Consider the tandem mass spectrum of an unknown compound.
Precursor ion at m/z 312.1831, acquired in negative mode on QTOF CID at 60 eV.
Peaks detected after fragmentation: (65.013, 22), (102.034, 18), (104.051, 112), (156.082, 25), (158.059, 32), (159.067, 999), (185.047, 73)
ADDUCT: [M-H]-
FORMULA: C17H23N5O
SMILES: C1CC(C(=O)Nc2cc(-c3ccncc3)n[nH]2)CCN1C(C)C
